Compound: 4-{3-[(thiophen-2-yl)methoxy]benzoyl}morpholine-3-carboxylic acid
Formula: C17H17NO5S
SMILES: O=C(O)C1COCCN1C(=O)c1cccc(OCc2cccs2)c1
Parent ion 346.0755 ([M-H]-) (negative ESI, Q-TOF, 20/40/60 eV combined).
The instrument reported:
# s (above 30% of base peak)
233.0282 92.0270 [C6H4O-]
# m (5-30%)
346.0764 [C17H16NO5S-] 136.0164 189.0377 [C11H9OS-]
# w (below 5%)
206.0824 [C11H12NO3-] 204.0665 [C11H10NO3-]
Collision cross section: 178.1
